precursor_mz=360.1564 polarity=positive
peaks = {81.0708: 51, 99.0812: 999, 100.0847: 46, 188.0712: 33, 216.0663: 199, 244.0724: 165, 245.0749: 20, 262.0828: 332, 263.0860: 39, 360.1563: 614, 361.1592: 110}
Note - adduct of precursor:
[M+H]+
Exact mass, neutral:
359.1481
What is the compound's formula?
C18H21N3O5
Annotate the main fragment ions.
262.0828 C12H12N3O4+, 244.0724 C12H10N3O3+, 99.0812 C6H11O+
Annotated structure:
Cc1c(C(=O)OCC2CCOCC2)nnn1-c1ccc2c(c1)OCCO2
Which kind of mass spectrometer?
Bruker timsTOF Pro 2
CE:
20 eV
Collision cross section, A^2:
187.6
